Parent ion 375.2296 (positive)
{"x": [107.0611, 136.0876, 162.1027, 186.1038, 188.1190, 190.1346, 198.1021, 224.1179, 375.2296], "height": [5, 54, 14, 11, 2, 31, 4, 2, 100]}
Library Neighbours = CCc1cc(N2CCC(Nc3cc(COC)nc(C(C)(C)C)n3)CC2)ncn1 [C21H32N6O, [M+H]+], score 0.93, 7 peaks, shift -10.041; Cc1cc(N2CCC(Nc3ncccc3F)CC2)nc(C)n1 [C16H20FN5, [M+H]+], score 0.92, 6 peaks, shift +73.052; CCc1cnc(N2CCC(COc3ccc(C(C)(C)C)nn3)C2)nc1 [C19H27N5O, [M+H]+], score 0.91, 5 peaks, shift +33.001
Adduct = [M+H]+
Neutral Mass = 374.2219
Formula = C22H26N6
Smiles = CCc1cc(N2CCC(Nc3ccnc(Cc4ccccc4)n3)CC2)ncn1
Instrument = Bruker timsTOF Pro 2
Collision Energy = 20/40/60 eV combined
Ccs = 203.8
